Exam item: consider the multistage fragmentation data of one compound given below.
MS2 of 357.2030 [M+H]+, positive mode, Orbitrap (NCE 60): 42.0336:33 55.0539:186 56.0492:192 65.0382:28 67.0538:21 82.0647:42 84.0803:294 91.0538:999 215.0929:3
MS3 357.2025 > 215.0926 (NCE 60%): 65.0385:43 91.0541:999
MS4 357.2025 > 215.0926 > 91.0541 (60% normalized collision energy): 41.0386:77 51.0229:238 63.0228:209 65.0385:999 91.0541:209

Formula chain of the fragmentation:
C18H25N6O2+ -(C7H14N2O)-> C11H11N4O+ -(C4H4N4O)-> C7H7+
So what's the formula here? C18H24N6O2. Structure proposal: C(c1ccccc1)N(CCC(N)=O)C(=O)c1cn(C2CCNCC2)nn1.
